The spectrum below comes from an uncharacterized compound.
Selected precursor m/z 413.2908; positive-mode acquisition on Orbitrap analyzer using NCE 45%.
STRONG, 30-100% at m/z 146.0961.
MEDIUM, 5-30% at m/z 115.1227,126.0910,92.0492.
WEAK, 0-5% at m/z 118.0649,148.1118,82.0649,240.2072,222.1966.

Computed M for [M+H]+: 413.2908 - 1.0073 = 412.2835
How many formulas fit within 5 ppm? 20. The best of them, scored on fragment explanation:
C24H36N4O2 -0.7 ppm, 100%
C17H33FN10O +3.0 ppm, 100%
C21H37FN4O3 -3.5 ppm, 100%
Tied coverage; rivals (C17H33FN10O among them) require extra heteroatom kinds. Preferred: C24H36N4O2, -0.7 ppm, RDBE 9.
With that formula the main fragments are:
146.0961 C10H12N+, loss of C14H25N3O2
126.0910 C7H12NO+, loss of C17H25N3O
118.0649 C8H8N+, loss of C16H29N3O2
115.1227 C6H15N2+, loss of C18H22N2O2
92.0492 C6H6N+, loss of C18H31N3O2
The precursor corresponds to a C24H36N4O2 species with structure CCN1CCN(C(=O)CC2CCN(C(=O)C3(c4cccnc4)CCCC3)CC2)CC1.
